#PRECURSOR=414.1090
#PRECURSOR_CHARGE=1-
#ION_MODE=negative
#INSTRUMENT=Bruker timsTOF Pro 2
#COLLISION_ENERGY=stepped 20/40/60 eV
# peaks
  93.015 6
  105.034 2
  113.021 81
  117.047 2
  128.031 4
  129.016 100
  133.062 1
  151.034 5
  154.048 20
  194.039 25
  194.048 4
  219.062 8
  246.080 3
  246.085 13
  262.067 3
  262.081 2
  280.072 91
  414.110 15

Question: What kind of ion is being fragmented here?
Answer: [M-H]-
Question: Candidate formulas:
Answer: C11H23ClF4N5O3P (-0.1 ppm), C21H19F2N3O2S (-0.8 ppm), C11H24ClF2N3O9 (-1.5 ppm), C9H19F5N7O4P (+1.6 ppm), C12H22F5N3O5S (-9.0 ppm); 192 CHNOPSFCl formulas within 10 ppm
Question: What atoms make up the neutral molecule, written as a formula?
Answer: C21H19F2N3O2S
Question: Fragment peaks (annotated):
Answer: 280.072 C13H12F2N3S-, 194.039 C8H8N3OS-, 154.048 C8H6F2N-, 129.016 C6H3F2O-, 113.021 C6H3F2-
Question: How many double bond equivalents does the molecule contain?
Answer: 13
Question: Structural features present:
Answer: amide, benzene ring, thiazole, aryl fluoride
Question: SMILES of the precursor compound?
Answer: C(=O)(NC1CCc2nc(N)sc2C1)C(Oc1ccc(F)c(F)c1)c1ccccc1
Question: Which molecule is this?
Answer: N-[(6S)-2-amino-4,5,6,7-tetrahydro-1,3-benzothiazol-6-yl]-2-(3,4-difluorophenoxy)-2-phenylacetamide
